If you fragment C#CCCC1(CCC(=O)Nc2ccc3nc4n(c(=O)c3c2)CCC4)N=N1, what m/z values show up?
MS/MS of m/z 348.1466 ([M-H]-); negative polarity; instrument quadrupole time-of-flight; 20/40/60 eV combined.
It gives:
strong (>30%): 172.0520 200.0834 226.0623
medium (5-30%): 93.0707 224.0471 280.1104 320.1413
weak (<5%): 200.0458 348.1456
Collision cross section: 191.1
